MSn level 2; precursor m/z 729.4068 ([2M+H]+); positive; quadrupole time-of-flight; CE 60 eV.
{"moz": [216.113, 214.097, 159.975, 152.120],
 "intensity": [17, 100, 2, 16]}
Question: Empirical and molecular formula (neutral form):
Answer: C20H24N6O
Question: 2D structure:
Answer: Cc1ccc(-n2cc(NC(=O)N3CCC(c4ncc[nH]4)CC3)cn2)c(C)c1
